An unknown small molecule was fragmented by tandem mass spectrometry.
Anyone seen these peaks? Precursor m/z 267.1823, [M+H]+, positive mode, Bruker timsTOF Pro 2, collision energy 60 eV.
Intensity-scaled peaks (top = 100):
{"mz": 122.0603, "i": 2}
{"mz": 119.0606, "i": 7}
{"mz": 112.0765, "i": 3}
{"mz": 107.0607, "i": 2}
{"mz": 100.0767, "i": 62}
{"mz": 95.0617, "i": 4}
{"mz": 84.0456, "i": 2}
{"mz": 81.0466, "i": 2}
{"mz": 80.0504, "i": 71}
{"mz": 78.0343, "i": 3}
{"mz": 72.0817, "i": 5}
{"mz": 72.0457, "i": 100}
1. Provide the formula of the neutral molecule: C13H22N4O2
2. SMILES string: COC1CC(c2ncc[nH]2)N(CCC(=O)N(C)C)C1
